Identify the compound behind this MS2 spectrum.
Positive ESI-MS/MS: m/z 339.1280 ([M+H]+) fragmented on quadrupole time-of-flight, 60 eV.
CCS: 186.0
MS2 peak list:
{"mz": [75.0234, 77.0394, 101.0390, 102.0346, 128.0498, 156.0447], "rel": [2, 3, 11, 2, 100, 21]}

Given [M+H]+, one obtains M = 339.1280 - 1.0073 = 338.1207 Da.
Elemental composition C18H18N4OS (+1.7 ppm, RDBE 12), picked from 70 formulas within 10 ppm.
Annotated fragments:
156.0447 C10H6NO+, loss of C8H13N3S
128.0498 C9H6N+, loss of C9H13N3OS
77.0394 C6H5+, loss of C12H14N4OS; phenyl
Each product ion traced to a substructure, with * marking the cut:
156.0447 *C(=O)c1ccc2cccnc2c1
128.0498 *c1ccc2cccnc2c1
The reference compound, O=C(Nc1nc(C2CCNCC2)cs1)c1ccc2cccnc2c1, has the formula C18H18N4OS.
